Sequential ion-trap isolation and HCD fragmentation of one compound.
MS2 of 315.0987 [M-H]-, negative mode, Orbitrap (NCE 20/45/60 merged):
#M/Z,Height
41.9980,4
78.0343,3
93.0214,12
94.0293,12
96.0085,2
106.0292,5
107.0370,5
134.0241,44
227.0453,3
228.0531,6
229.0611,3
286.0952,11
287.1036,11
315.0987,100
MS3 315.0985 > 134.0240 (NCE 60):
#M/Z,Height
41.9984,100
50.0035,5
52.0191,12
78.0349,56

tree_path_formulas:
C16H15N2O5- -(C9H11NO3)-> C7H4NO2-
{"formula": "C16H16N2O5", "smiles": "c12ccc(NC(=O)c3ccnc(OCCOC)c3)cc1OCO2"}
